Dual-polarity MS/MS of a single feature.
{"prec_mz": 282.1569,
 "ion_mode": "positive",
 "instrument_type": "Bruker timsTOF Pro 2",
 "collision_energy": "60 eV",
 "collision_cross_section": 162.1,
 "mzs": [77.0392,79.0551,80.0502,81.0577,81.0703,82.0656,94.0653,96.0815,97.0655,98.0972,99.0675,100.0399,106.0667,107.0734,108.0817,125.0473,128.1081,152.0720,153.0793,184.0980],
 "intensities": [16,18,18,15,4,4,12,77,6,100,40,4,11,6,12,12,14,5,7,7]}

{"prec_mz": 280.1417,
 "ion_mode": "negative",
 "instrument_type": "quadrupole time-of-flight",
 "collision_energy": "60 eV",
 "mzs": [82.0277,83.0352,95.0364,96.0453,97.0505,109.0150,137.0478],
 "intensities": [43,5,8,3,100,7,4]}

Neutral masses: 281.1496 from 282.1569 as [M+H]+, 281.1490 from 280.1417 as [M-H]-.
Question: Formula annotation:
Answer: C12H19N5O3
Question: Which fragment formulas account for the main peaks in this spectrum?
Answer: from the [M+H]+ precursor, 99.0675 C3H7N4+; 98.0972 C6H12N+; 96.0815 C6H10N+; 80.0502 C5H6N+; 79.0551 C6H7+
Question: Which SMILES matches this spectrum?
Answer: O(C)C1CCCCN(CC(=O)Nc2ncnn2C)C1=O
